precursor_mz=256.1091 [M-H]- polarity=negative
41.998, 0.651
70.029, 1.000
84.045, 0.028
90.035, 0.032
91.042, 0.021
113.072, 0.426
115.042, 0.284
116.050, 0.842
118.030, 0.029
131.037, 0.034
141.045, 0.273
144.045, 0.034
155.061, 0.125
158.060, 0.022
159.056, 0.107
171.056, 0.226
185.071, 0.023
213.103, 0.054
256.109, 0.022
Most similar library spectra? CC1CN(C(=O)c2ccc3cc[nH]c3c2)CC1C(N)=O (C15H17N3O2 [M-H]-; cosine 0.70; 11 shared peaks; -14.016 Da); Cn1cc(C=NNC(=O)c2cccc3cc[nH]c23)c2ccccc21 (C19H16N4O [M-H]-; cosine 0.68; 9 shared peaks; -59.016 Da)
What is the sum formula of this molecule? C14H15N3O2
Formula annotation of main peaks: 116.050 C8H6N-, 70.029 C3H4NO-, 41.998 CNO-
What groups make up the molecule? amide, benzene ring, indole, pyrrolidine
Suggested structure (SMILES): NC(=O)C1CCN(C(=O)c2ccc3[nH]ccc3c2)C1
Instrument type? Orbitrap ID-X
CE: NCE 60
